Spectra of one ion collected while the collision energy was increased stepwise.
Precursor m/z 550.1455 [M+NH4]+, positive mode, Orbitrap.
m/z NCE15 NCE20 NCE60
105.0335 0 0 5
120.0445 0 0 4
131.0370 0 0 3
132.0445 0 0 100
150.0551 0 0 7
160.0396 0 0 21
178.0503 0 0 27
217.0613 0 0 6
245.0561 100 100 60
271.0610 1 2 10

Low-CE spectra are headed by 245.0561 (C12H9N2O4+); high-CE spectra are headed by 132.0445 (C8H6NO+).
fragments	271.0610 C15H11O5+; 245.0561 C12H9N2O4+; 178.0503 C9H8NO3+; 160.0396 C9H6NO2+; 132.0445 C8H6NO+
formula	C27H20N2O10
smiles	COc1ccc(C(=O)OC2C=COC=C3C=C4C(=O)N(C)C(=O)C(=O)N4C32)cc1Oc1cc(C=O)ccc1O
name	Dethiosecoemestrin
